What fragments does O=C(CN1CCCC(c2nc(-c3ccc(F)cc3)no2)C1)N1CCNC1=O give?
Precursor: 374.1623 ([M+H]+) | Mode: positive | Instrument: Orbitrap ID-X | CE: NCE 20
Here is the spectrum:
mz  Abundance  annotation
124.0754  15  C7H10NO+
152.0702  41  C8H10NO2+
210.1233  8  C10H16N3O2+
238.1182  10
260.1190  13  C14H15FN3O+
374.1616  100  C18H21FN5O3+
